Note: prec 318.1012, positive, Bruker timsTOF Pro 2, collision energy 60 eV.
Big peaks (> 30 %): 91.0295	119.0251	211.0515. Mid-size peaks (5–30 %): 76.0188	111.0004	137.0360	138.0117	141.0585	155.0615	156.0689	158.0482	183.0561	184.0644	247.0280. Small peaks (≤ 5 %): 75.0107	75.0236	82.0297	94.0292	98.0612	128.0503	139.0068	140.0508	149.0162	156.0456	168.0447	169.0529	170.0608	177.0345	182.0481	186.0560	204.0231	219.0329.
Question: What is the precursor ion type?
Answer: [M+H]+
Question: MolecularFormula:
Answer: C16H16ClN3O2
Question: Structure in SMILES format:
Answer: O=C(Nc1ccnc(Oc2ccccc2Cl)c1)N1CCCC1
